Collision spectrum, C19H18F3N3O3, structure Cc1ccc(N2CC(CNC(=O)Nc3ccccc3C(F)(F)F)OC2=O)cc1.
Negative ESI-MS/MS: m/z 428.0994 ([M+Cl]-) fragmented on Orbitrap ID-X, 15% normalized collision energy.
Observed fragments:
```
160.038 37 <C7H5F3N->
187.087 26 <C11H11N2O->
348.133 94 <C18H17F3N3O->
392.064 5
392.123 100 <C19H17F3N3O3->
428.100 8
```
